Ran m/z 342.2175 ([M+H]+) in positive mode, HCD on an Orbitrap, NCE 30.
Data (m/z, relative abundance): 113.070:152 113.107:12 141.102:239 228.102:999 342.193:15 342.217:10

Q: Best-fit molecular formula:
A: C20H27N3O2
Q: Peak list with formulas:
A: 228.102 C14H14NO2+, 141.102 C7H13N2O+, 113.070 C5H9N2O+
Q: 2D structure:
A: CCn1cc(-c2ccc(OC)cc2)cc1C(=O)N1CCCN(C)CC1
Q: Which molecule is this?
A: 1-[1-ETHYL-4-(4-METHOXYPHENYL)-1H-PYRROLE-2-CARBONYL]-4-METHYL-1,4-DIAZEPANE
